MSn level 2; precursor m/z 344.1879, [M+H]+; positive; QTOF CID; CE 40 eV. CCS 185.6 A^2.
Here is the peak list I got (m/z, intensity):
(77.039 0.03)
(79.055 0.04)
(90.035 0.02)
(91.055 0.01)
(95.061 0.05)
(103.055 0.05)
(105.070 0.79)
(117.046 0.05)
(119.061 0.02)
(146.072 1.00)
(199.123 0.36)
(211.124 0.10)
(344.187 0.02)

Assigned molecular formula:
C21H21N5
Proposed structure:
Cc1cc(C#N)cc(N2CCc3c(ncn3CCc3ccccc3)C2)n1
